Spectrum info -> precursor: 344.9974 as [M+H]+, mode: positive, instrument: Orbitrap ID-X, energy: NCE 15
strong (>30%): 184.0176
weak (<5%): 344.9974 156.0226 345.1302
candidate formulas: C12H10Cl2N4O2S (-0.1 ppm), C20H6Cl2N2 (-2.0 ppm), C17H6ClFO5 (+3.9 ppm), C10H9ClN6O2S2 (-4.6 ppm); 65 CHNOPSFCl formulas within 5 ppm
formula: C12H10Cl2N4O2S
precursor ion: C12H11Cl2N4O2S+
fragments: 184.0176 C6H6N3O2S+
smiles: Clc1cccc(Cl)c1NC(=O)CSc1nc(=O)c(C)n[nH]1
